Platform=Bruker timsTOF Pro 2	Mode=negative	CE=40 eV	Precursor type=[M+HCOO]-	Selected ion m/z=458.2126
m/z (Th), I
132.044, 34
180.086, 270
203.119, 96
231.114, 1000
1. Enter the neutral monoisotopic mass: 413.2137
2. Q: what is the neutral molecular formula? C23H31N3O2S
3. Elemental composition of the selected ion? C24H32N3O4S-
4. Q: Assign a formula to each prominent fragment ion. 231.114 C13H15N2O2-, 203.119 C12H15N2O-, 180.086 C10H14NS-
5. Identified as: N-({3-[(butan-2-yl)carbamoyl]phenyl}methyl)-5-[(piperidin-1-yl)methyl]thiophene-2-carboxamide
6. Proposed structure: CCC(C)NC(=O)c1cccc(CNC(=O)c2ccc(CN3CCCCC3)s2)c1
